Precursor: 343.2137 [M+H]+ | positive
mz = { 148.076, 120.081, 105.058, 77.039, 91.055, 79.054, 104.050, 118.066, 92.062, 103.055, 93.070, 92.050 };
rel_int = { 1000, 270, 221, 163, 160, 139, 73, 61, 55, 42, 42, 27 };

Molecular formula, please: C19H26N4O2. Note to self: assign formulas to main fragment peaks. 148.076 C9H10NO+, 120.081 C8H10N+, 118.066 C8H8N+, 105.058 C7H7N+, 104.050 C7H6N+, 91.055 C7H7+, 79.054 C6H7+, 77.039 C6H5+. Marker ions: 77.039 = phenyl. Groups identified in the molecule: amide, tertiary amine, aniline nitrogen, benzene ring. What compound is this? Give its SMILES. Cc1cc(CN2CCCN(C(=O)c3ccc(N(C)C)cc3)CC2)no1. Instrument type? Bruker timsTOF Pro 2. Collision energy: 60 eV. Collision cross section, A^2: 186.2.
